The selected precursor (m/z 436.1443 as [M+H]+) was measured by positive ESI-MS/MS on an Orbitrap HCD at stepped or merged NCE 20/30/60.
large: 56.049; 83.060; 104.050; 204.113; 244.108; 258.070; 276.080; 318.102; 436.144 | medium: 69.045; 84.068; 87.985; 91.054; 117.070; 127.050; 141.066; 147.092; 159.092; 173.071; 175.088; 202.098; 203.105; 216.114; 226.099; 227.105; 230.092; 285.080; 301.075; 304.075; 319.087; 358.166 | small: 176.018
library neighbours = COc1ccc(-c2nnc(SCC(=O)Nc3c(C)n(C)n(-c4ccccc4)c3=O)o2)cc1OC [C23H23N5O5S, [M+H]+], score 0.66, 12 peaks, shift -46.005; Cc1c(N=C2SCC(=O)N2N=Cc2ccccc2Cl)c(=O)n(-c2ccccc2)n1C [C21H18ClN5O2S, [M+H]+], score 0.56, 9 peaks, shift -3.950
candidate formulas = C16H27Cl2N7OS (-1.1 ppm), C22H21N5O3S (+1.2 ppm), C13H21F4N5O7 (-1.6 ppm), C27H18FN3O2 (-2.9 ppm), C9H23ClF5N9OS (+3.5 ppm); 104 CHNOPSFCl formulas within 5 ppm
formula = C22H21N5O3S
rdbe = 15
smiles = N(C(=O)CSc1nnc(Cc2ccccc2)o1)c1c(C)n(C)n(-c2ccccc2)c1=O
